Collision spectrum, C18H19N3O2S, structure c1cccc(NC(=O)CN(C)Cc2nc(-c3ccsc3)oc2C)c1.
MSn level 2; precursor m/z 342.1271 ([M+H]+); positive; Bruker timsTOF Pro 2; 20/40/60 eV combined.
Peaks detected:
m/z (Th) | rel_int
----- | -----
110.0064 | 54
111.0051 | 5
165.1028 | 7
178.0327 | 100
180.0300 | 6
221.0746 | 3
342.1270 | 6
Ion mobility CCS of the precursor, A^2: 182.4
